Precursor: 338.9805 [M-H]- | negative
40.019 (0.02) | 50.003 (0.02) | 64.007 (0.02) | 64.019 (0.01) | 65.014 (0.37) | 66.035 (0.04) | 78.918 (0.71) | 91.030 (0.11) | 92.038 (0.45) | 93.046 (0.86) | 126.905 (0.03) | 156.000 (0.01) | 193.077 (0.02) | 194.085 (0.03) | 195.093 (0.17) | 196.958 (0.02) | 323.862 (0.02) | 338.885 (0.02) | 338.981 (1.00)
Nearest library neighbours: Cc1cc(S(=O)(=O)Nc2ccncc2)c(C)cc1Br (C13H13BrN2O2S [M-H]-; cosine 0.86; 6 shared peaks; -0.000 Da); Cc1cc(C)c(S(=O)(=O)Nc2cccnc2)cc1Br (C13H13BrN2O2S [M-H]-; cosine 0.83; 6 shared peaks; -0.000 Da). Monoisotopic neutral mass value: 339.9881. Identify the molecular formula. C13H13BrN2O2S. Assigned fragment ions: 93.046 C5H5N2-, 92.038 C5H4N2-, 91.030 C5H3N2-, 78.918 Br-. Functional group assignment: sulfonamide; benzene ring; pyridine; aryl bromide. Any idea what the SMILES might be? Cc1cc(Br)c(S(=O)(=O)Nc2ccncc2)cc1C. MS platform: Orbitrap ID-X, MSn scans merged into one pseudo-MS2. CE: merged NCE 20/40/60.
